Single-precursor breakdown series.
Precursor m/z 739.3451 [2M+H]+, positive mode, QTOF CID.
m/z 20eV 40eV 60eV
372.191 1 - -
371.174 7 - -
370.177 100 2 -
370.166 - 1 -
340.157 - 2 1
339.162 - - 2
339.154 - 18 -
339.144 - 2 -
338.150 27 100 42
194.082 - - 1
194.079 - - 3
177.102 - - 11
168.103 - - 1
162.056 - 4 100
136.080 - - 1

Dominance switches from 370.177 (C20H24N3O4+) to 162.056 (C9H8NO2+) across the collision energy range.
{"fragments": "370.177 C20H24N3O4+; 338.150 C19H20N3O3+; 177.102 C10H13N2O+; 162.056 C9H8NO2+", "formula": "C20H23N3O4", "smiles": "CCc1[nH]c(C(=O)Nc2ccc(N3CCCC3=O)cc2)c(C)c1C(=O)OC"}
